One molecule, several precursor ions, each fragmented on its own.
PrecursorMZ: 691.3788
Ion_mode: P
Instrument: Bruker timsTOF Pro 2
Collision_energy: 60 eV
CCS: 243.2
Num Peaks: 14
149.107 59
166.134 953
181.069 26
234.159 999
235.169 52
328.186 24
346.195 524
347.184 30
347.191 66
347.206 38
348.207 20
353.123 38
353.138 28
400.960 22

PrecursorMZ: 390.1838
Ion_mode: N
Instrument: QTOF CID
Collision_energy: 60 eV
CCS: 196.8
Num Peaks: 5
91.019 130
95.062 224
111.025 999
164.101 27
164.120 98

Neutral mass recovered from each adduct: 345.1858 from 691.3788 as [2M+H]+, 345.1856 from 390.1838 as [M+HCOO]-.
- Provide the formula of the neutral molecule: C19H24FN3O2
- Which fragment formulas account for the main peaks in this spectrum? from the [M+HCOO]- precursor, 164.120 C9H14N3-, 111.025 C6H4FO-, 95.062 C5H7N2-, 91.019 C6H3O-
- Any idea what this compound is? 4-(3-fluorophenoxy)-1-[3-(5-methyl-1H-pyrazol-3-yl)piperidin-1-yl]butan-1-one
- Assigned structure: Cc1cc(C2CCCN(C(=O)CCCOc3cccc(F)c3)C2)n[nH]1
